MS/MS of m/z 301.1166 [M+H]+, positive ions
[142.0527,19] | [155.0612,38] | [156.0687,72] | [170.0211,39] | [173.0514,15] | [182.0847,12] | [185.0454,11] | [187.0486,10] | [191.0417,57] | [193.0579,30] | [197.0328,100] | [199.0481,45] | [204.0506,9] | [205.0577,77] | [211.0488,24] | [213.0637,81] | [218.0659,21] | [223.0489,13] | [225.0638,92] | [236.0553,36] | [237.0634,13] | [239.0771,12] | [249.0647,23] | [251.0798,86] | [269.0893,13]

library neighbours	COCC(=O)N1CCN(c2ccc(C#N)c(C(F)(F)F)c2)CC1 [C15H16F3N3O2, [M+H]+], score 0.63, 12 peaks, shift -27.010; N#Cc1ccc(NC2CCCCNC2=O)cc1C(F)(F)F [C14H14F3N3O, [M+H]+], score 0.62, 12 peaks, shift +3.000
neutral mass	300.1086
candidate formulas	C14H15F3N2O2 (+2.5 ppm), C8H17FN4O7 (+4.0 ppm), C11H19F3N2O2S (-8.7 ppm); 41 CHNOPSFCl formulas within 10 ppm
formula	C14H15F3N2O2
precursor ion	C14H16F3N2O2+
smiles	COC1CC(CO)N(c2ccc(C#N)c(C(F)(F)F)c2)C1
instrument	Bruker timsTOF Pro 2
collision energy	40 eV
ccs	168.7
